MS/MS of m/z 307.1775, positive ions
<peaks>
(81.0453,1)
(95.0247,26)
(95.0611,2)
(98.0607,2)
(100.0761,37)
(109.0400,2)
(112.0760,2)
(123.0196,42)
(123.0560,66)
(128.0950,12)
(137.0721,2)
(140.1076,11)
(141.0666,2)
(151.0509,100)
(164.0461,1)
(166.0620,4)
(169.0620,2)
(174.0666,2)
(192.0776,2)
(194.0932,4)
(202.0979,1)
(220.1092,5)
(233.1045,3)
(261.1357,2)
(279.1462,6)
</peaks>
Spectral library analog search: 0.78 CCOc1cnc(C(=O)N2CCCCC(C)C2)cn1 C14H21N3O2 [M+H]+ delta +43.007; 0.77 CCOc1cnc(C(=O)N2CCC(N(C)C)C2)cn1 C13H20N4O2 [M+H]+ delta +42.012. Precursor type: [M+H]+. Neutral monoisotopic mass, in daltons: 306.1692. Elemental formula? C15H22N4O3. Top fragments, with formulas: 151.0509 C7H7N2O2+, 123.0560 C6H7N2O+, 123.0196 C5H3N2O2+. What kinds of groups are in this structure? amide, tertiary amine, morpholine, pyrrolidine. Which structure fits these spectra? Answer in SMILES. CCOc1cnc(C(=O)N2CCC(N3CCOCC3)C2)cn1. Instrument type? Bruker timsTOF Pro 2. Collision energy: 40 eV.
